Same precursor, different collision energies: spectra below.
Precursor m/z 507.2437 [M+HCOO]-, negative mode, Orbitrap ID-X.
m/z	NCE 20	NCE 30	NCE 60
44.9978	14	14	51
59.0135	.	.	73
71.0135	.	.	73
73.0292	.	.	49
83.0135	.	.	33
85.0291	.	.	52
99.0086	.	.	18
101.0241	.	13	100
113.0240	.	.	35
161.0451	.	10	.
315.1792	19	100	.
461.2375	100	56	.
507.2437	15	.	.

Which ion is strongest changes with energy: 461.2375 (C22H37O10-) at the low end, 101.0241 (C4H5O3-) at the high end.
Question: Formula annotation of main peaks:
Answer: 461.2375 C22H37O10-; 315.1792 C16H27O6-; 161.0451 C6H9O5-; 113.0240 C5H5O3-; 101.0241 C4H5O3-; 99.0086 C4H3O3-; 85.0291 C4H5O2-; 83.0135 C4H3O2-
Question: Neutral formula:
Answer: C22H38O10
Question: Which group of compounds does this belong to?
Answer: Lipids and lipid-like molecules > Prenol lipids
Question: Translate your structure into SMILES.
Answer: CC1OC(OCC2OC(OCC3CCC4CC3C4(C)C)C(O)C(O)C2O)C(O)C(O)C1O
